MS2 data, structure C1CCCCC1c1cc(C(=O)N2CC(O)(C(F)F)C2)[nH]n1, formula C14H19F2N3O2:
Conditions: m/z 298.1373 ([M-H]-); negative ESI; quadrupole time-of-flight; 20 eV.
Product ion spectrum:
105.0462,59 <C6H5N2->
214.1351,48 <C13H16N3->
230.1303,39 <C13H16N3O->
241.1161,6
246.1238,6 <C13H16N3O2->
258.1248,41 <C14H16N3O2->
260.1210,6 <C14H15FN3O->
278.1313,55 <C14H17FN3O2->
298.1374,100 <C14H18F2N3O2->
CCS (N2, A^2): 173.2
